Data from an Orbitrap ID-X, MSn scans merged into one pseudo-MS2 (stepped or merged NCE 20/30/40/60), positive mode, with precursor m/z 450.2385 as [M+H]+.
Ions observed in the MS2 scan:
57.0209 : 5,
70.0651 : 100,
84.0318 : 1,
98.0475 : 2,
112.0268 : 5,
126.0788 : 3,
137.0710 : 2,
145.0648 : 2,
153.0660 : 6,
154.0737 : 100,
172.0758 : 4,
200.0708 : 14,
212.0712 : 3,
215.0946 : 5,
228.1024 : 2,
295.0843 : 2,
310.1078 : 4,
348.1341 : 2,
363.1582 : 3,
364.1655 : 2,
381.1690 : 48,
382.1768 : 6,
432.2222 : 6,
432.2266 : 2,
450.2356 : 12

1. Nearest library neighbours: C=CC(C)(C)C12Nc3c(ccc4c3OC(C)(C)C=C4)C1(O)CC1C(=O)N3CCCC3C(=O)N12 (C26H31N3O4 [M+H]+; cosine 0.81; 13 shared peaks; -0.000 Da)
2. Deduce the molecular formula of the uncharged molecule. C26H31N3O4
3. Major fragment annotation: 381.1690 C21H23N3O4+; 200.0708 C12H10NO2+; 154.0737 C7H10N2O2+; 153.0660 C7H9N2O2+; 70.0651 C4H8N+
